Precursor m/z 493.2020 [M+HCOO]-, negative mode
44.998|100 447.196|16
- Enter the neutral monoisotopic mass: 448.2045
- Candidate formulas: C23H29F5O3 (+0.2 ppm), C16H38ClN4O4PS (-0.4 ppm), C24H28N6OS (-1.6 ppm); 90 CHNOPSFCl formulas within 5 ppm
- What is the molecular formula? C24H28N6OS
- Label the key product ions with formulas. 447.196 C24H27N6OS-
- Neutral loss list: CH2O2 (formic acid from the adduct) to 447.196
- Which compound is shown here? 1-(4-PHENYLPIPERAZIN-1-YL)-2-{2-[2-(THIOMORPHOLIN-4-YL)PYRIDIN-4-YL]-1H-IMIDAZOL-1-YL}ETHAN-1-ONE
- SMILES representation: O=C(Cn1ccnc1-c1ccnc(N2CCSCC2)c1)N1CCN(c2ccccc2)CC1
- Instrument: Orbitrap ID-X
- Energy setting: NCE 15%
